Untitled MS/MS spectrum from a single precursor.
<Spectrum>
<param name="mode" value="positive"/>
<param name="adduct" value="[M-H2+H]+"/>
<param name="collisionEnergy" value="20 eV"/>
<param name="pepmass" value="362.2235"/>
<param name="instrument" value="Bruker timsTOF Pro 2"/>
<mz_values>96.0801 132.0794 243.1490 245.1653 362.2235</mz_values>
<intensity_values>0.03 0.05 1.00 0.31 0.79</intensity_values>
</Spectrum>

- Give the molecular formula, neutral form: C23H29N3O
- Present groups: amide; tertiary amine; aniline nitrogen; benzene ring; piperidine
- Proposed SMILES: C1(CN2CCc3ccccc32)CCN(Cc2cccc(C(=O)NC)c2)CC1
- Compound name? 3-({4-[(2,3-dihydro-1H-indol-1-yl)methyl]piperidin-1-yl}methyl)-N-methylbenzamide
